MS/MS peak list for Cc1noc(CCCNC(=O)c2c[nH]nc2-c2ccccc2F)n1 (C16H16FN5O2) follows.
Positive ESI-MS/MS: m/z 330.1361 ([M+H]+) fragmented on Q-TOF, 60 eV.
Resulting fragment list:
BIG PEAKS, 30-100%: 189.0466 [C10H6FN2O+], 162.0354, 134.0403, 133.0455. MID-SIZE PEAKS, 5-30%: 148.0198, 146.0391 [C9H5FN+], 122.0395, 114.0338, 107.0297, 102.0337, 95.0278 [C6H4F+], 83.0297. SMALL PEAKS, 0-5%: 172.0185, 146.0444, 141.0438 [C9H5N2+], 125.0703 [C6H9N2O+].
CCS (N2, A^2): 175.6
